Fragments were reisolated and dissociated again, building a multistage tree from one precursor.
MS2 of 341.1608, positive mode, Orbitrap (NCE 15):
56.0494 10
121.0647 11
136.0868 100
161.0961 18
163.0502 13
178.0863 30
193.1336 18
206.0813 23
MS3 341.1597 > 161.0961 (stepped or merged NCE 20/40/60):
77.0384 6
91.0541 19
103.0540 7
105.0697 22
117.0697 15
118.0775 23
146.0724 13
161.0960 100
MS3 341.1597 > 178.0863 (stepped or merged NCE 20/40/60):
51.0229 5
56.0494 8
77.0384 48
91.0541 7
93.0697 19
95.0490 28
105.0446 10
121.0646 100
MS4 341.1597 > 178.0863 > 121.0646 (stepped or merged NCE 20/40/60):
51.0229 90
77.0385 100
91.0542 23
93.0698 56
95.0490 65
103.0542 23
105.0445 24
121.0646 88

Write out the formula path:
C18H21N4O3+ -(C8H9N3O)-> C10H12NO2+ -(C2H3NO)-> C8H9O+
Adduct: [M+H]+
Formula: C18H20N4O3
Smiles: CC(Oc1ccccc1)C(=O)NCc1nc(-c2cccn2CC)no1
